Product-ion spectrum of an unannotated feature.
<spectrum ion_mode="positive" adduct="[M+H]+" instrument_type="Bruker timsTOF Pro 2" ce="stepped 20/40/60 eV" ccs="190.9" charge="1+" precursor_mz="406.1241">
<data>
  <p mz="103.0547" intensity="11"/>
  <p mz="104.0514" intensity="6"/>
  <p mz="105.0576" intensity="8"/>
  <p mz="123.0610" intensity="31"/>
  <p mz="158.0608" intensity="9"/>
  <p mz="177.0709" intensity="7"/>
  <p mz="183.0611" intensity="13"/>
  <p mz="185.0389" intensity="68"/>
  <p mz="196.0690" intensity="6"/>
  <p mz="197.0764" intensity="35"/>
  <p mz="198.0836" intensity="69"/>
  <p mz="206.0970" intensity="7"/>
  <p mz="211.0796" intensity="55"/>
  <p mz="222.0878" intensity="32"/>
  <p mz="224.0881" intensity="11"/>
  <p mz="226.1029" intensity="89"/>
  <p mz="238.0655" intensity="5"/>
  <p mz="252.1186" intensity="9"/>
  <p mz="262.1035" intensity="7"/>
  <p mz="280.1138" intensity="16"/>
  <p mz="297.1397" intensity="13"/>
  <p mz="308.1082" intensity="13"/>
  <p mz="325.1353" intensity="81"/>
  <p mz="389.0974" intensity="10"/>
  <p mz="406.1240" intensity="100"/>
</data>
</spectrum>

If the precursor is [M+H]+, then M = 406.1241 - 1.0073 = 405.1168 Da.
Of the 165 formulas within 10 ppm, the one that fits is C19H20FN3O4S (+2.4 ppm, RDBE 11).
Explaining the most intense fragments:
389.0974 C19H18FN2O4S+, loss of ammonia (H3N)
325.1353 C19H18FN2O2+, loss of H3NO2S
308.1082 C19H15FNO2+, loss of H6N2O2S
297.1397 C18H18FN2O+, loss of CH3NO3S
280.1138 C18H15FNO+, loss of CH6N2O3S
123.0610 C8H8F+, loss of C11H13N3O4S
103.0547 C8H7+, loss of C11H14FN3O4S
Pretty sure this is NS(=O)(=O)c1cccc(N2CC(C(=O)NCCc3ccc(F)cc3)CC2=O)c1 - formula checks out as C19H20FN3O4S.
